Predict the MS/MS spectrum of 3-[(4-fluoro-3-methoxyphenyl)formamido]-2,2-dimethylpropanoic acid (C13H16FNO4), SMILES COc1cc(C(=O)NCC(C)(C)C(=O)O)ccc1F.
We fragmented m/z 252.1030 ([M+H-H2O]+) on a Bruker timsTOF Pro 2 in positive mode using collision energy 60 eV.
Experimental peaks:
# Mass, INTENSITY, Ion
73.0073, 261, C6H+
75.0235, 217, 
77.0398, 99, 
81.0158, 36, 
95.0285, 999, C6H4F+
110.0168, 152, C6H3FO+
Ion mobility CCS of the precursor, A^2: 162.4
